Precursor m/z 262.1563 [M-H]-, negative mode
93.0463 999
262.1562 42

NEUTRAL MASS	263.1634
FORMULA	C14H21N3O2
FRAGMENTS	93.0463 C5H5N2-
RDBE	6
SMILES	CCOC1CC(NC(=O)Nc2cccnc2)C1(C)C
NAME	3-(3-ethoxy-2,2-dimethylcyclobutyl)-1-(pyridin-3-yl)urea
INSTRUMENT	Bruker timsTOF Pro 2
COLLISION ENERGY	20/40/60 eV combined
CCS	170.0
